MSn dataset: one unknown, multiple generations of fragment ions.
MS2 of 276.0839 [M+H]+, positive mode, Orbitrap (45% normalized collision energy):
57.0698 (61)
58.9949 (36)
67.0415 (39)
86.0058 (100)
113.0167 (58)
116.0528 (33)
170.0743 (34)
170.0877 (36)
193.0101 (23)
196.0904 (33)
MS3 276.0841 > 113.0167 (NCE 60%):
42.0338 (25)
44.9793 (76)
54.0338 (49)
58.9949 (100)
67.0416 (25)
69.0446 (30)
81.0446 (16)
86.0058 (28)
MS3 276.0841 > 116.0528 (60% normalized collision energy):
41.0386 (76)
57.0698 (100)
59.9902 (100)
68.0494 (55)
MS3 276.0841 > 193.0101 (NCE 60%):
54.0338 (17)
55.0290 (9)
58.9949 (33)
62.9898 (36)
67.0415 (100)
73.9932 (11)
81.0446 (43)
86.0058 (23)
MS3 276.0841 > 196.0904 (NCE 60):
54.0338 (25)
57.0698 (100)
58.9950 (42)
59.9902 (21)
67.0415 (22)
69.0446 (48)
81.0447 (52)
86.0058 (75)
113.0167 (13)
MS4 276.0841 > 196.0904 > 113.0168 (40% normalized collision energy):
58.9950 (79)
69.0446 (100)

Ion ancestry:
C10H18N3O2S2+ -(CH4O2S)-> C9H14N3S+
Molecular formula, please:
C10H17N3O2S2
Give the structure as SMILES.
CC(C)(C)c1nsc(N2CC(S(C)(=O)=O)C2)n1
